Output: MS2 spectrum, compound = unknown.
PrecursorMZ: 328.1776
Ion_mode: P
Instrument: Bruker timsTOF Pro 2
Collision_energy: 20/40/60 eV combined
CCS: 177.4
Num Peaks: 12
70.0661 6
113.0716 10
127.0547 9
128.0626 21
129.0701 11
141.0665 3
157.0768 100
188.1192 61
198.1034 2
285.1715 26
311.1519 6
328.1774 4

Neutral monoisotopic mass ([M+H]+): 328.1776 - 1.0073 = 327.1703 Da
31 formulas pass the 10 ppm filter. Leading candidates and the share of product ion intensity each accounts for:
C17H21N5O2 +2.4 ppm, 100%
C12H19F2N9 -8.6 ppm, 82%
C22H21N3 -9.9 ppm, 83%
Result: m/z 285.1715 explained (C16H21N4O+, C17H21N5O2); not explained (C22H21N3).
Of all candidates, C17H21N5O2 explains the product ions best (+2.4 ppm, RDBE 10).
With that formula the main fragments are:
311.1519 C17H19N4O2+, loss of ammonia (H3N)
285.1715 C16H21N4O+, loss of isocyanic acid (CHNO)
188.1192 C11H14N3+, loss of C6H8N2O2
157.0768 C10H9N2+, loss of C7H13N3O2
113.0716 C5H9N2O+, loss of C12H13N3O
70.0661 C4H8N+, loss of C13H14N4O2; pyrrolinium (proline/pyrrolidine immonium)
Match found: C17H21N5O2 / CN(Cc1cc(-c2ccccc2)[nH]n1)C(=O)C1CCCN1C(N)=O
